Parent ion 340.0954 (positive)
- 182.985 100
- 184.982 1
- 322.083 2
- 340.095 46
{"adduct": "[M+H]+", "neutral_mass": "339.0874", "formula": "C16H18ClNO5", "smiles": "O=C(O)CCC1CCCN(C(=O)c2cc(Cl)c3c(c2)OCO3)C1", "name": "3-[1-(7-chloro-1,3-dioxaindane-5-carbonyl)piperidin-3-yl]propanoic acid", "instrument": "Bruker timsTOF Pro 2", "collision_energy": "20 eV", "ccs": "175.7"}
